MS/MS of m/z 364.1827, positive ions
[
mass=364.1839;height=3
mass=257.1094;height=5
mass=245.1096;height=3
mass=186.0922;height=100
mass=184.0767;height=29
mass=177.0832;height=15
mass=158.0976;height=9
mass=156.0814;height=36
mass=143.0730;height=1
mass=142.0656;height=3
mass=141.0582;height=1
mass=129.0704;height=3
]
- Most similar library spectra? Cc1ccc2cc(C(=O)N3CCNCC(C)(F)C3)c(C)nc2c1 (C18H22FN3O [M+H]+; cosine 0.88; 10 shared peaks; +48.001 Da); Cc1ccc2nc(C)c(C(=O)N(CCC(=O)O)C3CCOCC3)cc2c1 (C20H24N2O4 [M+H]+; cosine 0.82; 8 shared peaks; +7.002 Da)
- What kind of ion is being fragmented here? [M+H]+
- Give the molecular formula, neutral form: C22H22FN3O
- Resolved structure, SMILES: c1(F)ccccc1N1CCN(C(=O)c2cc3cc(C)ccc3nc2C)CC1
- Which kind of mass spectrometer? Bruker timsTOF Pro 2
- Energy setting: 40 eV
- Collision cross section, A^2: 194.6
